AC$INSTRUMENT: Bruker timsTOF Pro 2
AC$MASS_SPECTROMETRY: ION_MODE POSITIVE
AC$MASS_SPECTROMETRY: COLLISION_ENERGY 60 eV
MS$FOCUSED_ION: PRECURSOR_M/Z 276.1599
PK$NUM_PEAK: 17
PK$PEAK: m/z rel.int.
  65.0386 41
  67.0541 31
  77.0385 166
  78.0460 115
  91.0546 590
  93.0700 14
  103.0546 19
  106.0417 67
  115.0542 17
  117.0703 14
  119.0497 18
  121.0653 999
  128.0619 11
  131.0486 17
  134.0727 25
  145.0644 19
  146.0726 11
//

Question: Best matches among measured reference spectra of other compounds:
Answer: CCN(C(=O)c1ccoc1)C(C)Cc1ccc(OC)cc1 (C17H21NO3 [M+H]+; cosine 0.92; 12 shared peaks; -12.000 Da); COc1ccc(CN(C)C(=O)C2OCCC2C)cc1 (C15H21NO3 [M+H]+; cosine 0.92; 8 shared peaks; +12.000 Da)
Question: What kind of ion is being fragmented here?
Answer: [M+H]+
Question: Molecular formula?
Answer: C16H21NO3
Question: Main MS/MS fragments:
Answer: 121.0653 C8H9O+; 91.0546 C7H7+; 77.0385 C6H5+
Question: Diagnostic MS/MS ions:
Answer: 77.0385 = phenyl
Question: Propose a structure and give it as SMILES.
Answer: COc1cccc(C2(C(=O)N3CC(O)C3)CCCC2)c1
